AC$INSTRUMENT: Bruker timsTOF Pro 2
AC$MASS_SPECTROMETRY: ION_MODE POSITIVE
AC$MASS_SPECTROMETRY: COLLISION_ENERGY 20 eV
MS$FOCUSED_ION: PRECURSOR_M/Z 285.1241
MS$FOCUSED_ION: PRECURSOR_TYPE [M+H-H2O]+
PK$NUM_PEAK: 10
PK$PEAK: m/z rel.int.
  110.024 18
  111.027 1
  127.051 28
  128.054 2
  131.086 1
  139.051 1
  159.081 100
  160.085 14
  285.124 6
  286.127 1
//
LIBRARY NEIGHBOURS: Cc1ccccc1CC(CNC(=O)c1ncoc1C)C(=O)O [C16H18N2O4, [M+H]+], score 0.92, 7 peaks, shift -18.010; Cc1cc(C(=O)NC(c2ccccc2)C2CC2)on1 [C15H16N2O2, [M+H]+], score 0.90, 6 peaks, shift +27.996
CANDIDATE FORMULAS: C9H24ClN4O3P (-0.2 ppm), C12H25F2O2PS (-2.3 ppm), C16H18N2O4 (+2.4 ppm), C13H22ClF3O2 (+4.5 ppm), C10H20F2N2O6 (-5.1 ppm); 40 CHNOPSFCl formulas within 10 ppm
FORMULA: C16H18N2O4
FRAGMENTS: 159.081 C11H11O+; 127.051 C5H7N2O2+; 110.024 C5H4NO2+
SMILES: Cc1cccc(CC(CNC(=O)c2ncoc2C)C(=O)O)c1
